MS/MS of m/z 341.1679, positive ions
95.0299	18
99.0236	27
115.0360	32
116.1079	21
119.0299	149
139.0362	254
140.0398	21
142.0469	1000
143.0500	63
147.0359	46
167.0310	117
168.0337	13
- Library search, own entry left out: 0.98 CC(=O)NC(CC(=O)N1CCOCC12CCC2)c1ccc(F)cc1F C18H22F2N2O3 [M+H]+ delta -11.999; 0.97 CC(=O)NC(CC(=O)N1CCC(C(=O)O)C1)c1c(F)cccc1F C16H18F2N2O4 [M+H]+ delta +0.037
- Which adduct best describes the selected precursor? [M+H]+
- Candidate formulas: C12H20N8O4 (-0.4 ppm), C17H22F2N2O3 (+2.3 ppm), C22H25ClO (+3.6 ppm), C15H19F3N6 (-5.0 ppm), C12H25FN4O4S (+7.6 ppm); 45 CHNOPSFCl formulas within 10 ppm
- Which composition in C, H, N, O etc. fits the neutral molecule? C17H22F2N2O3
- Precursor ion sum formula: C17H23F2N2O3+
- Annotation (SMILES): CCC1CN(C(=O)CC(NC(C)=O)c2c(F)cccc2F)CCO1
- Instrument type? Bruker timsTOF Pro 2
- CE: 60 eV
- Collision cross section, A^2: 179.4
